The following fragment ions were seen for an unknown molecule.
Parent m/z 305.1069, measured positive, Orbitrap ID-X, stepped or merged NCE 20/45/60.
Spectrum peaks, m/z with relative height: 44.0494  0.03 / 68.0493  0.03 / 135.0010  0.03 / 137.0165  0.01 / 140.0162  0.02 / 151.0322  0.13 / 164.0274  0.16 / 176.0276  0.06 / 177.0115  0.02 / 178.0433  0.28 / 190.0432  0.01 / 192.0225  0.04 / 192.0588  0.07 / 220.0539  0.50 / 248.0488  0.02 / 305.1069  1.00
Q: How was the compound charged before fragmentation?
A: [M+H]+
Q: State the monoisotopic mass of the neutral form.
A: 304.0994
Q: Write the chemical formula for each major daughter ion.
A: 220.0539 C10H10N3OS+; 178.0433 C8H8N3S+; 164.0274 C7H6N3S+
Q: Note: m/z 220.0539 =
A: C10H10N3OS+
Q: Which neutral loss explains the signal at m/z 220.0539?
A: C4H7NO
Q: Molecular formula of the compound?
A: C14H16N4O2S
Q: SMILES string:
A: O=C(NC1CC1)C1CN(c2ncnc3sccc23)CCO1
Q: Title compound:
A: N-cyclopropyl-4-{thieno[2,3-d]pyrimidin-4-yl}morpholine-2-carboxamide
